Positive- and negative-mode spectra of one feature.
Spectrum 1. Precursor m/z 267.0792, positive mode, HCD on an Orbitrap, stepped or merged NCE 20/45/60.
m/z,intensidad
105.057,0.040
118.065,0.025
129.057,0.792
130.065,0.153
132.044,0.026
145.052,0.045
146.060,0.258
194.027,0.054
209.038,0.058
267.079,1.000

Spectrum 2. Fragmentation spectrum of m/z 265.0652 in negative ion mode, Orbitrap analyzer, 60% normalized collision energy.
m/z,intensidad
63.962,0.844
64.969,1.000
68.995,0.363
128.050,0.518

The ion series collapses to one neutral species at 266.0719 from 267.0792 as [M+H]+; 266.0725 from 265.0652 as [M-H]-.
Chemical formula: C12H14N2O3S
For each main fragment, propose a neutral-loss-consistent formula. from the [M+H]+ precursor, 209.038 C9H9N2O2S+; 194.027 C9H8NO2S+; 130.065 C9H8N+; 129.057 C9H7N+
Propose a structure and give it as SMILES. COCCNS(=O)(=O)c1cccc2cnccc12
